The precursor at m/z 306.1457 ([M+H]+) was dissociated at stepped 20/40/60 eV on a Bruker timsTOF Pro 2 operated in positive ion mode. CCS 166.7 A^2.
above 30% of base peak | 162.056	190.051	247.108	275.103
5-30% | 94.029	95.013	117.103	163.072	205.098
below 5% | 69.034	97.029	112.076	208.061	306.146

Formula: C15H19N3O4
Smiles: C(C(=O)N(CC)CC(=O)NC)c1nc(-c2ccco2)oc1C
